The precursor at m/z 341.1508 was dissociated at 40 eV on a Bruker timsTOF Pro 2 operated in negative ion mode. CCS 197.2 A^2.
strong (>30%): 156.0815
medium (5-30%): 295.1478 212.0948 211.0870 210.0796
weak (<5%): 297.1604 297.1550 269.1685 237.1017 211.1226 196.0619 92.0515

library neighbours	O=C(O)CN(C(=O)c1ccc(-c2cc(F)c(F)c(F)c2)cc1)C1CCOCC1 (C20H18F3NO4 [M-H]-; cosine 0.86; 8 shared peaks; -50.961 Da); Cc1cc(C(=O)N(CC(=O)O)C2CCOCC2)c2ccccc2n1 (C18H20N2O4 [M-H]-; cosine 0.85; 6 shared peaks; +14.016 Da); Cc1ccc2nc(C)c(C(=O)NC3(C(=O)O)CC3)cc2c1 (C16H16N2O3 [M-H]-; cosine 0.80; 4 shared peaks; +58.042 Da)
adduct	[M-H]-
neutral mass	342.1580
formula	C19H22N2O4
smiles	O=C(O)CN(C(=O)c1cc2cc(C)ccc2nc1C)C1CCOCC1
